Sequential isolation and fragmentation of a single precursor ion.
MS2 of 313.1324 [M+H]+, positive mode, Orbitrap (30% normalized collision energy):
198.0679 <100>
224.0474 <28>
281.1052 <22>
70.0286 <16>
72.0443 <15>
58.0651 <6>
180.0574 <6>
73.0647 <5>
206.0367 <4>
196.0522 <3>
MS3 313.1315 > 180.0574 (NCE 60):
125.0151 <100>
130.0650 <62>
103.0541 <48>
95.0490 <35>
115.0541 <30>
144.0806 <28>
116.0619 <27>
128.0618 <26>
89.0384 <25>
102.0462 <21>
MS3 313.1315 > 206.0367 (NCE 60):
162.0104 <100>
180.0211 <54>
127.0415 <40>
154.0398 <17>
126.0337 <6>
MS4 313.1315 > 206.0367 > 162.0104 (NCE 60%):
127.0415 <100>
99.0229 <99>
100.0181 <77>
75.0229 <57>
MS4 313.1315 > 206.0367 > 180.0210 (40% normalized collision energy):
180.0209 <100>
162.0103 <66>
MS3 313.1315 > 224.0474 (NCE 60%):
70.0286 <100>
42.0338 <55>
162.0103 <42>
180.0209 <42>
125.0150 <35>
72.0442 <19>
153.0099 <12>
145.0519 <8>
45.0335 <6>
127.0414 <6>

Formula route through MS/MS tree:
C15H22ClN2O3+ -(C5H11NO3)-> C10H11ClN+
C15H22ClN2O3+ -(C4H13NO2)-> C11H9ClNO+ -(C2H4O)-> C9H5ClN+
C15H22ClN2O3+ -(C4H13NO2)-> C11H9ClNO+ -(C2H2)-> C9H7ClNO+
C15H22ClN2O3+ -(C4H11NO)-> C11H11ClNO2+
State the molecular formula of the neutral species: C15H21ClN2O3. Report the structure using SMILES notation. COCC(C)NC(=O)N1CCOC(c2ccc(Cl)cc2)C1.
